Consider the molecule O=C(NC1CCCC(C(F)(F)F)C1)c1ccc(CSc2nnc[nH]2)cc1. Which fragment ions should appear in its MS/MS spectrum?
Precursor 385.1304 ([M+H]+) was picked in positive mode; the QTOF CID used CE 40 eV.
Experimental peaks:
tall (over 30%): 134.061 91.054 106.065 284.126 256.131 149.006
medium (5 to 30%): 166.084 105.070 218.039 266.115 119.049 239.104 185.059 241.120 149.058 118.042
short (up to 5%): 170.097 267.099 131.067 130.066
Ion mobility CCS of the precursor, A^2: 195.9
